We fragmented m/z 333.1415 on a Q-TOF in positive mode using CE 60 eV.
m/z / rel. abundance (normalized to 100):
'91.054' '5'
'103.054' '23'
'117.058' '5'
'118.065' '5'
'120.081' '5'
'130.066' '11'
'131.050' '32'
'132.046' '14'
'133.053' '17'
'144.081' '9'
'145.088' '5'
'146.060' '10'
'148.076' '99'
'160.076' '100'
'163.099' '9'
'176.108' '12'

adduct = [M+H]+
formula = C18H18F2N2O2
smiles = COc1cccc2c1N(CC(=O)Nc1cc(F)cc(F)c1)CCC2
